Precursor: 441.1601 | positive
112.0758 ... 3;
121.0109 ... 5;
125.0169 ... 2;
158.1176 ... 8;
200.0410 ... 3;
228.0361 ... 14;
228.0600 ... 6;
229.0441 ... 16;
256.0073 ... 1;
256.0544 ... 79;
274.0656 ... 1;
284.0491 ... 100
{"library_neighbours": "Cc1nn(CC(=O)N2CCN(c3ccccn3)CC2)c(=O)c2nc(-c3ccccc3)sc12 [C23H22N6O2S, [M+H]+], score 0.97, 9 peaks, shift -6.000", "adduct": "[M+H]+", "formula": "C22H24N4O4S", "smiles": "CCOC(=O)C1CCN(C(=O)Cn2nc(C)c3sc(-c4ccccc4)nc3c2=O)CC1", "name": "ETHYL 1-(2-{7-METHYL-4-OXO-2-PHENYL-4H,5H-[1,3]THIAZOLO[4,5-D]PYRIDAZIN-5-YL}ACETYL)PIPERIDINE-4-CARBOXYLATE", "instrument": "Orbitrap ID-X", "collision_energy": "stepped or merged NCE 15/20/30/60"}
